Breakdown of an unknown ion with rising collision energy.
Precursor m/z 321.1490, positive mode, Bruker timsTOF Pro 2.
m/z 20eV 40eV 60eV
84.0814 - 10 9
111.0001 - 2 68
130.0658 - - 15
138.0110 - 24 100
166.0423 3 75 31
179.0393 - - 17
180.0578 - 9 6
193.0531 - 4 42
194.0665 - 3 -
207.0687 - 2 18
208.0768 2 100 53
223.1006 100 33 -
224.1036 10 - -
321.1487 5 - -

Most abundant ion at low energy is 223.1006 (C12H16ClN2+); at high energy it is 138.0110 (C7H5ClN+).
ADDUCT: [M+H]+
FRAGMENTS: 223.1006 C12H16ClN2+, 207.0687 C11H12ClN2+, 193.0531 C10H10ClN2+, 179.0393 C9H8ClN2+, 166.0423 C9H9ClN+, 138.0110 C7H5ClN+, 130.0658 C9H8N+, 111.0001 C6H4Cl+
FORMULA: C16H21ClN4O
SMILES: CCc1nnc(CN2CCN(c3cccc(Cl)c3)CC2C)o1
